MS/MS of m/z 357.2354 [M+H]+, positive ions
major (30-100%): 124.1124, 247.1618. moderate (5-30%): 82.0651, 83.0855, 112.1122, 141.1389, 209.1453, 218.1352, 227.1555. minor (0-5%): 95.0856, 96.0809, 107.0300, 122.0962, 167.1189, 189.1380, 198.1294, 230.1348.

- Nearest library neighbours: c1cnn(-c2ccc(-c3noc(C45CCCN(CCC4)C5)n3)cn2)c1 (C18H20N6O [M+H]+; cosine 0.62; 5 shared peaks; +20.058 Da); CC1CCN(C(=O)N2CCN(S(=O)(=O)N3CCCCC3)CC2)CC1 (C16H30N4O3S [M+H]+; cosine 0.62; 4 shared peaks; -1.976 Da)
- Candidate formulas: C20H34FO2P (+0.2 ppm), C19H30F2N2O2 (+1.7 ppm), C11H29FN8O4 (-4.1 ppm); 29 CHNOPSFCl formulas within 10 ppm
- Formula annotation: C19H30F2N2O2
- Which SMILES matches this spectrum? CC(C(=O)N1CCC(C2(NC(=O)CC(C)(F)F)CC2)CC1)C1CCC1
- Instrument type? Bruker timsTOF Pro 2
- Collision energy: 40 eV
- Collision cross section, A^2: 184.0
